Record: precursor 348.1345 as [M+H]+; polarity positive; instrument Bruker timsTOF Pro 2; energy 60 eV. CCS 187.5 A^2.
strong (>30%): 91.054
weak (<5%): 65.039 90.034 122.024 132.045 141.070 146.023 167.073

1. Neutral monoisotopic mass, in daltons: 347.1270
2. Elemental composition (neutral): C20H17N3O3
3. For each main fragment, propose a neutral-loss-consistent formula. 91.054 C7H7+
4. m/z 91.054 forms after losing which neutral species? C13H11N3O3
5. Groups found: amide; benzene ring; pyridine
6. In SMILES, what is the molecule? c1(C(N)=O)ccccc1NC(=O)c1ccc(OCc2ccccc2)nc1
